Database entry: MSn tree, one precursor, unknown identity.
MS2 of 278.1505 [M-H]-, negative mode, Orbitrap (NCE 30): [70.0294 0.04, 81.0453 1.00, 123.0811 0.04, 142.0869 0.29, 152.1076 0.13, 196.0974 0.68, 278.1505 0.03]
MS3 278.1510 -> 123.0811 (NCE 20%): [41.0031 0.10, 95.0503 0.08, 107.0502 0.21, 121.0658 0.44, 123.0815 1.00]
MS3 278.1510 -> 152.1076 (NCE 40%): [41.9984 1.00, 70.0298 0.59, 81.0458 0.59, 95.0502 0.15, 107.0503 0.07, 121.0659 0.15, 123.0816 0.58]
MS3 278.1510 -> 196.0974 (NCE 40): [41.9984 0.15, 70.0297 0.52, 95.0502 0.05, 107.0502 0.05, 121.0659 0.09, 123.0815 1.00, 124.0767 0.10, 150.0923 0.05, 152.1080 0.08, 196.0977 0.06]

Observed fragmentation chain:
C14H20N3O3- -(C6H9N3O2)-> C8H11O-
C14H20N3O3- -(C5H6N2O2)-> C9H14NO-
C14H20N3O3- -(C4H6N2)-> C10H14NO3-
1. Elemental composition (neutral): C14H21N3O3
2. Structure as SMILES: Cc1cnn(CCC(=O)N2CCC(CC(=O)O)CC2)c1
